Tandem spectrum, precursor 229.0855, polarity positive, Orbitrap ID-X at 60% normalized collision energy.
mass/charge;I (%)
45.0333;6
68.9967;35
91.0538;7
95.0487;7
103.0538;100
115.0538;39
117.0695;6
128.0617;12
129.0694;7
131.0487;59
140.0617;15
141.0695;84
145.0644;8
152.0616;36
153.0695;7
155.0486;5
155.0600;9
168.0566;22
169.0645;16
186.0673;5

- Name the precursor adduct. [M+H]+
- what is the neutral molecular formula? C14H12O3
- Which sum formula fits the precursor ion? C14H13O3+
- Top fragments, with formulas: 168.0566 C12H8O+; 152.0616 C12H8+; 103.0538 C8H7+
- Compound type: Phenylpropanoids and polyketides > Kavalactones
- To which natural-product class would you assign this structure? Shikimates and Phenylpropanoids; Styrylpyrones; Kavalactones and derivatives
- In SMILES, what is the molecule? COc1cc(C=Cc2ccccc2)oc(=O)c1
- Name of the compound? Desmethoxyyangonin
- Taxonomic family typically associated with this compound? Piperaceae
